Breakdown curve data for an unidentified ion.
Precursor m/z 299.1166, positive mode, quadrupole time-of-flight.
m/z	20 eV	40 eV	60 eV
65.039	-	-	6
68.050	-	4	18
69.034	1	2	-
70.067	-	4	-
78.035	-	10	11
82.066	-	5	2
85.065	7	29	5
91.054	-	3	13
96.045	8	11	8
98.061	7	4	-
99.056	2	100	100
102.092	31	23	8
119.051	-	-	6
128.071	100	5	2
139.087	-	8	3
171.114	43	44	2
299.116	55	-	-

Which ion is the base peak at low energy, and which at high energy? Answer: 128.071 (C6H10NO2+) and 99.056 (C4H7N2O+), respectively.
- Ionized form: [M+H]+
- Determine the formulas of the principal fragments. 171.114 C8H15N2O2+, 128.071 C6H10NO2+, 102.092 C5H12NO+, 99.056 C4H7N2O+, 96.045 C5H6NO+, 91.054 C7H7+, 85.065 C5H9O+, 78.035 C5H4N+
- Which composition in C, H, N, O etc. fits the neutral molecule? C14H19ClN2O3
- Any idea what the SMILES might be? COCC1CN(C(=O)NCCOc2cccc(Cl)c2)C1
